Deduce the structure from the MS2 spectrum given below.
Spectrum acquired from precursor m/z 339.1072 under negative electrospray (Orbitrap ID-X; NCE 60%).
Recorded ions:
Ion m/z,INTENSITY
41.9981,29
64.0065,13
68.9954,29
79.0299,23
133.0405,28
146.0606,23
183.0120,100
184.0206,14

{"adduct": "[M-H]-", "formula": "C15H15F3N4O2", "smiles": "O=C(Nc1cnn(CC(F)(F)F)c1)NC1c2ccccc2CC1O"}
